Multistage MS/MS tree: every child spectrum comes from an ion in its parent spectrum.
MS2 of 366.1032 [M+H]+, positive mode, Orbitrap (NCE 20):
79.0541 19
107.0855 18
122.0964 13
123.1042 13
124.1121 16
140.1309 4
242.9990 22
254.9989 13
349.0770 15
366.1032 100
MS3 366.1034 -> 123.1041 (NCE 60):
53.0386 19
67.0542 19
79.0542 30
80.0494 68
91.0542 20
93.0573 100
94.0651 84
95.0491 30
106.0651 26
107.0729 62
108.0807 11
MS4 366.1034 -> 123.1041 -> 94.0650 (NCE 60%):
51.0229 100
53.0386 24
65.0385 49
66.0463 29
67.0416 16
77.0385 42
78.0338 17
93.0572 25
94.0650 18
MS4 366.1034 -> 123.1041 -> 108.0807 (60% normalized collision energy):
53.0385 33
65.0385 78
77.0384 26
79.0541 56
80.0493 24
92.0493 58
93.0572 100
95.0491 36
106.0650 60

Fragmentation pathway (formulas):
C17H21ClN3O2S+ -(C9H8ClN2O2S)-> C8H13N+ -(C2H5)-> C6H8N+
C17H21ClN3O2S+ -(C9H8ClN2O2S)-> C8H13N+ -(CH3)-> C7H10N+
formula	C17H20ClN3O2S
smiles	NCC1CN(S(=O)(=O)c2cccc3c(Cl)ccnc23)C2(CCC2)C1
